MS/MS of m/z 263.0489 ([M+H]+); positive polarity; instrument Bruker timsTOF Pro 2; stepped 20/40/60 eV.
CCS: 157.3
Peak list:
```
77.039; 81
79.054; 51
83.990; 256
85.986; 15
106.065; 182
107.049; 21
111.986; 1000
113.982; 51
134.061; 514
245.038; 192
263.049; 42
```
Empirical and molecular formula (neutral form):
C12H10N2O3S
Suggested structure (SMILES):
Cc1ccc(C(=O)O)cc1NC(=O)c1cscn1
